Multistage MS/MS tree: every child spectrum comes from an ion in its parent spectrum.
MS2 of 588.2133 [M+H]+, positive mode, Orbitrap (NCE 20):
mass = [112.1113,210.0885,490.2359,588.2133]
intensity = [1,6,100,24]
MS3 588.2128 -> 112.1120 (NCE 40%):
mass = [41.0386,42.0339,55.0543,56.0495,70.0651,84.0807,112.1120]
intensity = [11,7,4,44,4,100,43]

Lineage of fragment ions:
C26H32FN7O6P+ -(C19H18FN6O6P)-> C7H14N+
Chemical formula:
C26H31FN7O6P
Is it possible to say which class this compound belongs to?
Benzodiazines
Top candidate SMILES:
CCN(CCCOc1ccc2c(Nc3cc(CC(=O)Nc4cccc(F)c4)[nH]n3)ncnc2c1)CCOP(=O)(O)O
Q: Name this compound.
Barasertib
